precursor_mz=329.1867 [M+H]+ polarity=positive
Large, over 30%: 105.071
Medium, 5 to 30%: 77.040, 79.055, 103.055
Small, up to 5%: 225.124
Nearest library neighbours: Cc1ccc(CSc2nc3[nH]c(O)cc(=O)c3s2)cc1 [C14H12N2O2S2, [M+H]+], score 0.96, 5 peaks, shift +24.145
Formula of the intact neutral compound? C19H24N2O3
Assign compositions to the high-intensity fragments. 105.071 C8H9+; 103.055 C8H7+; 79.055 C6H7+; 77.040 C6H5+
Suggested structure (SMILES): Cc1ccc(CN(CCO)C(=O)c2coc(C3CCCC3)n2)cc1
MS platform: Bruker timsTOF Pro 2
Collision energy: stepped 20/40/60 eV
CCS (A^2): 183.8
